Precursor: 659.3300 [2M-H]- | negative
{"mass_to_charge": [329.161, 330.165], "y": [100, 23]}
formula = C17H22N4O3
instrument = Bruker timsTOF Pro 2
collision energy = 20 eV
ccs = 242.9
